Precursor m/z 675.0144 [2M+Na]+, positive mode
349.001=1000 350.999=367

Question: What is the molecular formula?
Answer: C13H11ClN2O4S
Question: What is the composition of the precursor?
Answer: C26H22Cl2N4NaO8S2+
Question: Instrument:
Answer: Bruker timsTOF Pro 2
Question: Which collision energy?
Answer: 20 eV
Question: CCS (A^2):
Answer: 239.1
